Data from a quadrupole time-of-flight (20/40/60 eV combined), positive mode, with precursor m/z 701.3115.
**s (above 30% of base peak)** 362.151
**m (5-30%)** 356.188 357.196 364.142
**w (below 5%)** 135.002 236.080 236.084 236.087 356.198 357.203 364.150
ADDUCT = [2M+Na]+
NEUTRAL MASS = 339.1617
FORMULA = C16H25N3O3S
RDBE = 6
SMILES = CN1CCOC(CN(C(=O)COC2CCCC2)c2nccs2)C1
